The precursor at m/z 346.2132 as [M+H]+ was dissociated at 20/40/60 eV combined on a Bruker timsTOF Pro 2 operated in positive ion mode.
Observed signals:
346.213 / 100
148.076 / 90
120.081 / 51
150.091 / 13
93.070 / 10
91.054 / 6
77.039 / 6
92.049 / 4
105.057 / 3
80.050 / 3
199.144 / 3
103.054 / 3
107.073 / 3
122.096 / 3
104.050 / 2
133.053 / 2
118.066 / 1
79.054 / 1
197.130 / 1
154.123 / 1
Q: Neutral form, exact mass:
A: 345.2052
Q: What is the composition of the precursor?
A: C19H28N3O3+
Q: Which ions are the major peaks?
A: 150.091 C9H12NO+; 148.076 C9H10NO+; 120.081 C8H10N+
Q: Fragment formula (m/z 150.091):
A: C9H12NO+
Q: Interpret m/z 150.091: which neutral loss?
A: C10H16N2O2
Q: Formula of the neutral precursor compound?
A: C19H27N3O3
Q: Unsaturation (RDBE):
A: 8
Q: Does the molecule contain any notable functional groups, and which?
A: amide, pyridine, piperidine
Q: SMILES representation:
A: Cc1nc(CC)ccc1C(=O)N1CCC(C2CCC(C(N)=O)O2)CC1
